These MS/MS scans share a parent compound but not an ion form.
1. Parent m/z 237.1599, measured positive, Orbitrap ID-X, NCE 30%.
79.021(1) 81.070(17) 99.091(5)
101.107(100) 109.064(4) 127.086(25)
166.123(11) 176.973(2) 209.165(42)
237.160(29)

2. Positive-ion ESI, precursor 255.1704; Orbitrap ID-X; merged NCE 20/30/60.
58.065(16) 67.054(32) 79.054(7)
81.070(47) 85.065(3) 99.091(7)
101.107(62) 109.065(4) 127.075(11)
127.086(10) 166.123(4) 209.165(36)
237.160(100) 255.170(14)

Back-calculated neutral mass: 254.1632 from 237.1599 as [M+H-H2O]+, 254.1631 from 255.1704 as [M+H]+.
FORMULA	C13H22N2O3
FRAGMENTS	from the [M+H-H2O]+ precursor, 209.165 C12H21N2O+; 166.123 C10H16NO+; 127.086 C6H11N2O+; 101.107 C5H13N2+; 81.070 C6H9+
SMILES	CN1CCN(C(=O)CC2(C(=O)O)CCCC2)CC1
